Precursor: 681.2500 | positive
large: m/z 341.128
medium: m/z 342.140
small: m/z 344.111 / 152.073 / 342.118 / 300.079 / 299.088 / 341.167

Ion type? [2M+H]+
What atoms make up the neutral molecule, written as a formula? C19H17FN2O3
Precursor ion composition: C38H35F2N4O6+
What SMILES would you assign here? CC(C)Oc1ccc(F)cc1NC(=O)c1cc2ccccc2c(=O)[nH]1
Instrument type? Bruker timsTOF Pro 2
Energy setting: 20 eV
Collision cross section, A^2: 267.9
